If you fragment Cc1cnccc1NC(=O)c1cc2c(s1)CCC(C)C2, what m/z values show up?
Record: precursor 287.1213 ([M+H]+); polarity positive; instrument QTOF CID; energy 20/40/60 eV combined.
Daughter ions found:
91.055 4
109.011 4 C6H5S+
110.060 19
115.055 3
117.070 6
135.027 2 C8H7S+
136.034 2 C8H8S+
137.006 6 C7H5OS+
151.022 2 C8H7OS+
151.058 3 C9H11S+
179.053 100 C10H11OS+
287.122 54 C16H19N2OS+
